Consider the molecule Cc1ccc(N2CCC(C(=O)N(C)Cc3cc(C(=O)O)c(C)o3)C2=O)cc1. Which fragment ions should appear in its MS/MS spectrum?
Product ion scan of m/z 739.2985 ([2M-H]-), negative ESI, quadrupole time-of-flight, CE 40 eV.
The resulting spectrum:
124.0772 4 C7H10NO-
168.0659 8 C8H10NO3-
271.1081 8
281.1666 3 C18H21N2O-
325.1553 31 C19H21N2O3-
369.1446 100 C20H21N2O5-
Collision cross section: 274.1
